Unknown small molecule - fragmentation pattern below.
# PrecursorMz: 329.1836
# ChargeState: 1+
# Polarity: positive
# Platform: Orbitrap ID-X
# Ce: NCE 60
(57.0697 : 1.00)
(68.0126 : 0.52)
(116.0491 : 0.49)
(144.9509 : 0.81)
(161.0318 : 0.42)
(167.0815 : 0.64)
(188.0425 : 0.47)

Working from [M+Na]+: M = 329.1836 - 22.9892 = 306.1944 Da.
For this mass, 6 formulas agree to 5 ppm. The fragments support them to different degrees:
C17H26N2O3 +0.1 ppm, 71%
C10H26N8OS -2.1 ppm, 50%
C12H27ClN6O +2.9 ppm, 47%
C11H27N6O2P +3.5 ppm, 35%
With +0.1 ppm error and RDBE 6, C17H26N2O3 fits the fragments better than the alternatives.
Which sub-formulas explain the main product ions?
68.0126 C3H2NO+, loss of C14H24NNaO2
57.0697 C4H9+, loss of C13H17N2NaO3; butyl cation
Substructures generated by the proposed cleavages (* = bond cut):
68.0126 *CCNC(*)=O
57.0697 *CCCC*
Structure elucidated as COCCNC(=O)NCC1(c2ccc(OC)cc2)CCCC1; its formula is C17H26N2O3.
